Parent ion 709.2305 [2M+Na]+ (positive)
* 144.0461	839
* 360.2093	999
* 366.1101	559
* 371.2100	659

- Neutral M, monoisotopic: 343.1220
- What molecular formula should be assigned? C19H18FNO4
- Instrument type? Bruker timsTOF Pro 2
- CE: 60 eV
- Collision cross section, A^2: 292.0
